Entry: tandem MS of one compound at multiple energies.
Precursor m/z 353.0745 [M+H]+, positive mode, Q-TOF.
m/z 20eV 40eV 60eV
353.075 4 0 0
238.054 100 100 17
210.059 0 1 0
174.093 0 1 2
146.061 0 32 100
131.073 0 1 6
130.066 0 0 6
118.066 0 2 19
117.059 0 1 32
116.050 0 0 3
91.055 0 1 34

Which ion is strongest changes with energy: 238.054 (C11H12NO3S+) at the low end, 146.061 (C9H8NO+) at the high end.
Q: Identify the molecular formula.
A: C14H16N4O3S2
Q: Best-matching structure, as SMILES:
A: Cc1nnc(NC(=O)c2ccc(N3CCCS3(=O)=O)cc2C)s1
